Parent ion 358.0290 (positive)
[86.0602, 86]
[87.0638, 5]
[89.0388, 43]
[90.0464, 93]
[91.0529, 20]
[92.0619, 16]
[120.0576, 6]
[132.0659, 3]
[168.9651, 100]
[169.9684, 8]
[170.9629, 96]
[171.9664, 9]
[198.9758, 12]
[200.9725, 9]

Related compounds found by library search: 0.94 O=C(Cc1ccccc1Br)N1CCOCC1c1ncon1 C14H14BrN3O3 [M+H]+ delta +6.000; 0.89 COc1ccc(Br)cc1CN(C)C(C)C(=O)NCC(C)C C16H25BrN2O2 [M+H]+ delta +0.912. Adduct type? [M+H]+. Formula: C14H16BrNO5. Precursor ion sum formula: C14H17BrNO5+. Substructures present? carboxylic acid; amide; methoxy; benzene ring; morpholine; aryl bromide. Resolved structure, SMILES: COc1ccc(Br)cc1CC(=O)N1CCOCC1C(=O)O. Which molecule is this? 4-[2-(5-bromo-2-methoxyphenyl)acetyl]morpholine-3-carboxylic acid. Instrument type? Bruker timsTOF Pro 2. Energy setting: 60 eV. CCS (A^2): 171.1.
